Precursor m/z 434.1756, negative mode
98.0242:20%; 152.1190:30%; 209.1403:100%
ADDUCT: [M+Cl]-
FORMULA: C21H26FN5O2
FRAGMENTS: 209.1403 C10H17N4O-; 152.1190 C8H14N3-; 98.0242 C4H4NO2-
SMILES: CC(=O)NC(Cc1c[nH]c2cc(F)ccc12)C(=O)Nc1cc(CC(C)(C)C)[nH]n1
NAME: N-[3-(2,2-dimethylpropyl)-1H-pyrazol-5-yl]-2-acetamido-3-(6-fluoro-1H-indol-3-yl)propanamide
INSTRUMENT: Bruker timsTOF Pro 2
COLLISION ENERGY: 60 eV
CCS: 210.3
